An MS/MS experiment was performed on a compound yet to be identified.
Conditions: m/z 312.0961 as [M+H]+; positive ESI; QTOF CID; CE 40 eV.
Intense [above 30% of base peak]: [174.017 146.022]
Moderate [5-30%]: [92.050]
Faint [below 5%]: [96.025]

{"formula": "C14H12F3N3O2", "groups": "amide; methoxy; pyridine; trifluoromethyl", "smiles": "Cc1cnc(OC)c(NC(=O)c2cccnc2C(F)(F)F)c1"}
